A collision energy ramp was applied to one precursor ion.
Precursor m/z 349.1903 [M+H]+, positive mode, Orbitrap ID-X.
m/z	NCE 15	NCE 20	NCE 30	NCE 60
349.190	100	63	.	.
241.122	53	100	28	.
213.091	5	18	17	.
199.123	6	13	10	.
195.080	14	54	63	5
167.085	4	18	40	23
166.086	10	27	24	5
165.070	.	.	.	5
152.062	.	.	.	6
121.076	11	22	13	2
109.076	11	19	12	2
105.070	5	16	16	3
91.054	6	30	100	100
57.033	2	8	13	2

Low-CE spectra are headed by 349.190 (C22H25N2O2+); high-CE spectra are headed by 91.054 (C7H7+).
Exercise: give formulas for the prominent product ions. 241.122 C16H17O2+; 213.091 C14H13O2+; 199.123 C13H15N2+; 195.080 C14H11O+; 167.085 C13H11+; 166.086 C9H12NO2+; 121.076 C7H9N2+; 109.076 C6H9N2+
Elemental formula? C22H24N2O2
Any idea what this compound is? 1-[2-(benzyloxy)-3-ethoxyphenyl]-N-(pyridin-2-ylmethyl)methanamine
Structure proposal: CCOc1cccc(CNCc2ccccn2)c1OCc1ccccc1
